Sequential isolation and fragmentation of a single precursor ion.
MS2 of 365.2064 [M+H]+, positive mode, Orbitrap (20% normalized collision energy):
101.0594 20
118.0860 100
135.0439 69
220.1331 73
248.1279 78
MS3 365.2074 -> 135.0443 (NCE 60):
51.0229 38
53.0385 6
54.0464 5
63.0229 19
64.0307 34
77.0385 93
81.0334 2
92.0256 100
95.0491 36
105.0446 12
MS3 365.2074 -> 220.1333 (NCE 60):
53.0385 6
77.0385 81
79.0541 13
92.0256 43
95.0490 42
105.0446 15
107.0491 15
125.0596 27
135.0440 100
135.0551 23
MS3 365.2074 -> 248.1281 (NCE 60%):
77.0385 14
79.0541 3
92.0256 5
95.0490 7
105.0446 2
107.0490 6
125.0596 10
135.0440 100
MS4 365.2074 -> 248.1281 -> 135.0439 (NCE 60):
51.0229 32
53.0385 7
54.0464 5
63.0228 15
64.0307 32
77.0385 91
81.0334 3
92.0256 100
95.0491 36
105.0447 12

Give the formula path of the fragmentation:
C19H29N2O5+ -(C11H22N2O3)-> C8H7O2+
C19H29N2O5+ -(C6H11NO3)-> C13H18NO2+
C19H29N2O5+ -(C5H11NO2)-> C14H18NO3+ -(C6H11NO)-> C8H7O2+
1. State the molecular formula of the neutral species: C19H28N2O5
2. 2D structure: COC(=O)CCCNC(=O)C(CC(C)C)NC(=O)c1ccc(OC)cc1
